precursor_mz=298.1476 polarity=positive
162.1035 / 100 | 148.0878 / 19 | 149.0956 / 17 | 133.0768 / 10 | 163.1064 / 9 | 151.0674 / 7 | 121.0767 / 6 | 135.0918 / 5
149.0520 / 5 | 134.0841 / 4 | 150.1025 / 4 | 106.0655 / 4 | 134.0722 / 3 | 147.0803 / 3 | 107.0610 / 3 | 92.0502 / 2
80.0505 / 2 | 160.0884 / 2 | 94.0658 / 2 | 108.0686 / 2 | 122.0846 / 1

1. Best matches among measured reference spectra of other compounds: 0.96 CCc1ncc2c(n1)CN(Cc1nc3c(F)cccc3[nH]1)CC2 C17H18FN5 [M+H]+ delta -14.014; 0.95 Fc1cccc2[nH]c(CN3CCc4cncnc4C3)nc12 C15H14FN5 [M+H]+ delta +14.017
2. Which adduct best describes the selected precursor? [M+H]+
3. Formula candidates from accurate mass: C16H16FN5 (+4.5 ppm), C12H22ClF2N3O (-5.5 ppm), C11H23NO8 (-6.9 ppm), C15H20FNO4 (+9.0 ppm); 21 CHNOPSFCl formulas within 10 ppm
4. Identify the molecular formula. C16H16FN5
5. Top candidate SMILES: Fc1cccc2[nH]c(CN3CCc4cnc(C)nc4C3)nc12
6. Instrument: Bruker timsTOF Pro 2
7. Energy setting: 40 eV
